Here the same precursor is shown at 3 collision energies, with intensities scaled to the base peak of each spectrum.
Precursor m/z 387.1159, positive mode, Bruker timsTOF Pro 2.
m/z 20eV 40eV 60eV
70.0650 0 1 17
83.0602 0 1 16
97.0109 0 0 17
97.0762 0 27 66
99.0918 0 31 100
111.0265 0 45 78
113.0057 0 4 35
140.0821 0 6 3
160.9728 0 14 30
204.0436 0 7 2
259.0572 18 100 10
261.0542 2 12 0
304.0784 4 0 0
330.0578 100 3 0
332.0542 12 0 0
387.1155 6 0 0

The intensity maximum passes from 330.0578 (C12H16N3O4S2+) at low energy to 99.0918 (C5H11N2+) at high energy.
{"adduct": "[M+H]+", "fragments": "330.0578 C12H16N3O4S2+; 259.0572 C10H15N2O2S2+; 160.9728 C5H5O2S2+; 99.0918 C5H11N2+; 97.0762 C5H9N2+; 97.0109 C5H5S+; 83.0602 C4H7N2+; 70.0650 C4H8N+", "formula": "C15H22N4O4S2", "smiles": "Cc1ccc(S(=O)(=O)N2CCN(CC(=O)NC(=O)NC3CC3)CC2)s1"}
